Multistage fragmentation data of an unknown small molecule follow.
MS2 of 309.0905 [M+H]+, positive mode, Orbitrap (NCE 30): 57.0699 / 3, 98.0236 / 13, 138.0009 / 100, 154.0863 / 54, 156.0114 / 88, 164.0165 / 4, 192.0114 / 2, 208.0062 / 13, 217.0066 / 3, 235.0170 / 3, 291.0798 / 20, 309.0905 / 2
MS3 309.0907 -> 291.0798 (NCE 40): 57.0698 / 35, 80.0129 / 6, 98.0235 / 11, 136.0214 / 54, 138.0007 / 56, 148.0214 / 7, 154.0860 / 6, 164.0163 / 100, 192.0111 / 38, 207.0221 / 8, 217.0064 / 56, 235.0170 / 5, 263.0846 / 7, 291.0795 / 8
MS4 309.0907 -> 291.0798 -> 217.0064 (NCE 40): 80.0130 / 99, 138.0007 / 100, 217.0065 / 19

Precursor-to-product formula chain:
C14H17N2O4S+ -(H2O)-> C14H15N2O3S+ -(C4H10O)-> C10H5N2O2S+
Q: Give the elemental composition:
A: C14H16N2O4S
Q: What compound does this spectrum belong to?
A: 2-[(1-butyl-2,5-dioxo-3-pyrrolidinyl)sulfanyl]nicotinic acid
Q: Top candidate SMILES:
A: CCCCN1C(=O)CC(Sc2ncccc2C(=O)O)C1=O
